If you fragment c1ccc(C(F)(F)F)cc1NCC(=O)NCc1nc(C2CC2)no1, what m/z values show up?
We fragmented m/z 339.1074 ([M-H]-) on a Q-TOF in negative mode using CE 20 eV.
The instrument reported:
HIGH at m/z 339.1084 [C15H14F3N4O2-], 111.0205 [C4H3N2O2-], 272.0655, 229.0600 [C10H8F3N2O-], 217.0600 [C9H8F3N2O-], 99.0206.
MID at m/z 71.0262 [C2H3N2O-].
